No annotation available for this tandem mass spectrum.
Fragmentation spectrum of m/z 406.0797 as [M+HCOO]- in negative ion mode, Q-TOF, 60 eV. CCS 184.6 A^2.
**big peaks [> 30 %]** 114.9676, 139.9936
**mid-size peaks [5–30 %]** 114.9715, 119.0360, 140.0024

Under [M+HCOO]-, neutral M equals 406.0797 - 44.9982 = 361.0815 Da.
111 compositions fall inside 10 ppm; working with C15H17F2NO5S (+5.4 ppm; RDBE 7).
Candidate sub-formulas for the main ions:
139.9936 C6H4O2S-, loss of C10H14F2NO5
114.9676 CHF2O2S-, loss of C15H17NO5
Bond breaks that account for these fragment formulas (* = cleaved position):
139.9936 *c1ccc(S(*)(=O)=O)cc1
114.9676 *S(=O)(=O)C(F)F
The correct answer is methyl 2-(4-difluoromethanesulfonylbenzamido)cyclopentane-1-carboxylate, C15H17F2NO5S, SMILES COC(=O)C1CCCC1NC(=O)c1ccc(S(=O)(=O)C(F)F)cc1.
